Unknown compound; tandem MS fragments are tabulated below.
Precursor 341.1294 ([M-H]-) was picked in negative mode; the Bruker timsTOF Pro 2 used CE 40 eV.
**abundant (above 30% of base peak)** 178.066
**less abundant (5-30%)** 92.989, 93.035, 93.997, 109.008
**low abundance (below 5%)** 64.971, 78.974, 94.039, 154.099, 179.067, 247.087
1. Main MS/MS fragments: 178.066 C5H12N3O2S-; 93.997 CH4NO2S-; 93.035 C6H5O-; 92.989 CH3NO2S-
2. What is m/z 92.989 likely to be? CH3NO2S-
3. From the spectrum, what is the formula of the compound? C14H22N4O4S
4. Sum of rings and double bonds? 6
5. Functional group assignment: sulfonamide; urea; benzene ring; piperazine
6. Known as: 4-(methylsulfamoyl)-N-(2-phenoxyethyl)piperazine-1-carboxamide
7. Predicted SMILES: CNS(=O)(=O)N1CCN(C(=O)NCCOc2ccccc2)CC1
